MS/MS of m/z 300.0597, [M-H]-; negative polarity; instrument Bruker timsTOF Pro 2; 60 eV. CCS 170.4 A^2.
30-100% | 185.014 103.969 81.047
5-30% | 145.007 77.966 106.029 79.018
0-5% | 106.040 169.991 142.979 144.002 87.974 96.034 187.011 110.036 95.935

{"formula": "C10H15N5O2S2", "smiles": "Cn1cc(S(=O)(=O)Nc2nnc(C(C)(C)C)s2)cn1"}
